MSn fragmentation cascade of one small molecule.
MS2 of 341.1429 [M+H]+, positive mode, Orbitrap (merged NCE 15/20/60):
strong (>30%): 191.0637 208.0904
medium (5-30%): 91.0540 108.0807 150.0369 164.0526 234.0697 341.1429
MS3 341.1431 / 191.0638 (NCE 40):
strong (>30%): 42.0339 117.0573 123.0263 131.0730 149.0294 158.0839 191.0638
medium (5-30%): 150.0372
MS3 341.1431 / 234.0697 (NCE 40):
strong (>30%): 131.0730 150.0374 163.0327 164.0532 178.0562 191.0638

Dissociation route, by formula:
C18H21N4OS+, minus C8H10N2O gives C10H11N2S+
C18H21N4OS+, minus C7H9N gives C11H12N3OS+
{"formula": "C18H20N4OS", "smiles": "C(CNC(=O)NCc1ccccc1)c1ccc(-c2cnn(C)c2)s1"}
